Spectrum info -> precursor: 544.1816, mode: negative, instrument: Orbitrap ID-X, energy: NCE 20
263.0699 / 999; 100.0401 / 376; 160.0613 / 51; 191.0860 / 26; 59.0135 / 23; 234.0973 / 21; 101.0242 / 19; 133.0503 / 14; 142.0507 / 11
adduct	[M+HCOO]-
candidate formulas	C26H29NO9 (-1.7 ppm), C15H31F2N3O13 (+1.8 ppm), C23H29F3N3O4P (-2.8 ppm); 160 CHNOPSFCl formulas within 5 ppm
formula	C26H29NO9
fragments	263.0699 C17H11O3-, 160.0613 C6H10NO4-, 100.0401 C4H6NO2-
diagnostic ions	59.0135 = acetate or sugar cross-ring ion
class	Organic oxygen compounds > Organooxygen compounds > Carbohydrates and carbohydrate conjugates
smiles	COCC1OC(OC2OC(=O)C(C(O)c3ccccc3)=C2c2ccccc2)C(NC(C)=O)C(O)C1O
